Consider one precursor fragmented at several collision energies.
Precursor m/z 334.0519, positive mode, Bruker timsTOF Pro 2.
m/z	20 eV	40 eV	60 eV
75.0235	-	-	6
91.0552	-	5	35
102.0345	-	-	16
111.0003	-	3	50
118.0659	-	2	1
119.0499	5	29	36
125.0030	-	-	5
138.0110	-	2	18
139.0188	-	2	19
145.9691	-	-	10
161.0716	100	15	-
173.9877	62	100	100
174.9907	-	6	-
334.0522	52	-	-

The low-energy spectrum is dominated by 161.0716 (C9H9N2O+), the high-energy spectrum by 173.9877 (C7H6Cl2N+).
Question: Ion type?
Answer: [M+H]+
Question: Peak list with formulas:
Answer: 173.9877 C7H6Cl2N+, 161.0716 C9H9N2O+, 138.0110 C7H5ClN+, 111.0003 C6H4Cl+, 102.0345 C7H4N+, 91.0552 C7H7+
Question: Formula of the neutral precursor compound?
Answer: C16H13Cl2N3O
Question: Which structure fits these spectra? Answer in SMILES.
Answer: c1(NCc2nnc(-c3ccccc3C)o2)cc(Cl)ccc1Cl
